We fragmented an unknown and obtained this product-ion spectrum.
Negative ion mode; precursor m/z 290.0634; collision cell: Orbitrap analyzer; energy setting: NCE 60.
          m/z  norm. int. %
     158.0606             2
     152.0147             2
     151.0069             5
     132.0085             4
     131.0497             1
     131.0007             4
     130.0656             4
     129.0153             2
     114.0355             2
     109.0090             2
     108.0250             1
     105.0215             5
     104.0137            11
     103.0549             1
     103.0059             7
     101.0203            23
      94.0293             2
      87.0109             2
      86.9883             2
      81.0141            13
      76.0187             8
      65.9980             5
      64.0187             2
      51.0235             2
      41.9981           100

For [M-H]- the neutral molecule weighs 290.0634 + 1.0073 = 291.0707.
5 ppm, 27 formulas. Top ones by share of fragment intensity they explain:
C15H11F2NO3 -0.1 ppm, 100%
C8H11F2N7OS -2.4 ppm, 92%
C10H12ClF2N5O +2.9 ppm, 92%
C9H12F2N5O2P +3.5 ppm, 100%
C12H12F3NO4 -4.0 ppm, 100%
C15H11F2NO3 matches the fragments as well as C12H12F3NO4; still, the formula is C12H12F3NO4 (-4.0 ppm, RDBE 6).
Product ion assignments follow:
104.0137 C6H2NO-, loss of C6H9F3O3
103.0059 C6HNO-, loss of C6H10F3O3
101.0203 C5H3F2-, loss of C7H8FNO4
76.0187 C5H2N-, loss of C7H9F3O4
41.9981 CNO-, loss of C11H11F3O3; cyanate
The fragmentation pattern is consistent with Cc1occ(C(F)(F)F)c1C(=O)NCC1(C(=O)O)CC1, formula C12H12F3NO4.
